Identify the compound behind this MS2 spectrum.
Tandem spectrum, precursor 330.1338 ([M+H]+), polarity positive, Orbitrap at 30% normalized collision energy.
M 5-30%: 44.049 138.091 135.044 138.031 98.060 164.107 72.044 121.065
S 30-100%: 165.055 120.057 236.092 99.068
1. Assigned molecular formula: C18H19NO5
2. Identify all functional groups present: amide; benzene ring
3. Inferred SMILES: CC(Oc1ccc2c(c1)OCO2)C(=O)NCCOc1ccccc1
